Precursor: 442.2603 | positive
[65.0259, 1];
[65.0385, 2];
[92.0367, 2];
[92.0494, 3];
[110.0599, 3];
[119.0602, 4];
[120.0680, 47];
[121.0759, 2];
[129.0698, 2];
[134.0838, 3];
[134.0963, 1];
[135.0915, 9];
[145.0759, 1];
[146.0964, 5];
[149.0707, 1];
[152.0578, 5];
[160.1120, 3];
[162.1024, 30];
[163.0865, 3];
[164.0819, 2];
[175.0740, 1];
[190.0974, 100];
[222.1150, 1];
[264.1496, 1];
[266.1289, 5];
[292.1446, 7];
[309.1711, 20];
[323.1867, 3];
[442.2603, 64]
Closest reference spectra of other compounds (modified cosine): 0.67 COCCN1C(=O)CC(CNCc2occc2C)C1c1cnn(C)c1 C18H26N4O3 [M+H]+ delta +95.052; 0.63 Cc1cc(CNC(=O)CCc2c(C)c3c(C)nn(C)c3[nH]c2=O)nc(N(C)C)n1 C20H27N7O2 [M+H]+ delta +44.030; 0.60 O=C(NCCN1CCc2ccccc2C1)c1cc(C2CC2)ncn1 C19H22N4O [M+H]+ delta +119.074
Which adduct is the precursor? [M+H]+
Empirical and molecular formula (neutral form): C27H31N5O
Ion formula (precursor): C27H32N5O+
What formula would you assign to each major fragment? 309.1711 C18H21N4O+; 292.1446 C18H18N3O+; 266.1289 C16H16N3O+; 190.0974 C10H12N3O+; 162.1024 C9H12N3+; 146.0964 C10H12N+; 135.0915 C8H11N2+; 120.0680 C7H8N2+
2D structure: c1ccccc1C1CN(c2cc(C(=O)NCCN3CCc4ccccc4C3)ccn2)CCN1
Identified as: 2-(3-PHENYLPIPERAZIN-1-YL)-N-[2-(1,2,3,4-TETRAHYDROISOQUINOLIN-2-YL)ETHYL]PYRIDINE-4-CARBOXAMIDE
MS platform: Orbitrap ID-X, MSn scans merged into one pseudo-MS2
Which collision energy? merged NCE 20/40/45/60
